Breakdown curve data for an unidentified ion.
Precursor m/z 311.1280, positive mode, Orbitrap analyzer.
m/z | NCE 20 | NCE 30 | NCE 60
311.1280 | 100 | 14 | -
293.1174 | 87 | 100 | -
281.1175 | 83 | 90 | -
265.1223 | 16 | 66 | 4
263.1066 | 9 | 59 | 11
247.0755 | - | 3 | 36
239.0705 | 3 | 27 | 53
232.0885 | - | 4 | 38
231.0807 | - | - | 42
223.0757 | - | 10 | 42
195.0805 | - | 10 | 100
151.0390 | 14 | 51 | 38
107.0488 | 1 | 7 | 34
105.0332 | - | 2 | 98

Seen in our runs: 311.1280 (C19H19O4+) tops the low-energy scan, 195.0805 (C14H11O+) tops the high-energy scan.
Adduct: [M+H]+
Fragments: 293.1174 C19H17O3+, 281.1175 C18H17O3+, 265.1223 C18H17O2+, 263.1066 C18H15O2+, 247.0755 C17H11O2+, 239.0705 C15H11O3+, 232.0885 C17H12O+, 231.0807 C17H11O+
Formula: C19H18O4
Class: Benzenoids > Phenanthrenes and derivatives > Phenanthrols
Smiles: CC1Cc2ccc3c(c2C(O)C1)C(=O)c1cccc(O)c1C3O
